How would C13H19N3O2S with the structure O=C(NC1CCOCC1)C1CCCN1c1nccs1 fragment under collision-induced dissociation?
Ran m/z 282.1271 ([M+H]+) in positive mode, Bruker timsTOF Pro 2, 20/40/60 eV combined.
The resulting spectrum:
peaks <- data.frame(mz = c(86.0062, 111.0019, 126.0382, 138.0255, 153.0490, 155.0453, 181.0437, 282.1275),
  intensity = c(3, 9, 4, 4, 100, 6, 17, 25),
  label = c("C3H4NS+", "C4H3N2S+", "C6H8NS+", "C6H6N2S+", "C7H9N2S+", NA, "C8H9N2OS+", "C13H20N3O2S+"))
